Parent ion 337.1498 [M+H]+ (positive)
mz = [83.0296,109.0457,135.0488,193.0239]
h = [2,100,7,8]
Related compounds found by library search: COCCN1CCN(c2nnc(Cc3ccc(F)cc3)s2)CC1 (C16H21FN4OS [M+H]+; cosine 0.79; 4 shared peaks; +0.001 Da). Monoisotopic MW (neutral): 336.1420. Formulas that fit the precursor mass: C16H21FN4OS (+1.5 ppm), C15H20N4O5 (-2.5 ppm), C13H19F3N4O3 (+4.8 ppm), C14H25ClN2O5 (-8.0 ppm); 52 CHNOPSFCl formulas within 10 ppm. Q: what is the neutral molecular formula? C16H21FN4OS. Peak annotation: 193.0239 C9H6FN2S+; 109.0457 C7H6F+. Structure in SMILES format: CN(CC(=O)NC(C)(C)C)c1nnc(Cc2ccccc2F)s1. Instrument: Bruker timsTOF Pro 2. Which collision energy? 60 eV. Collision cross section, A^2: 185.0.
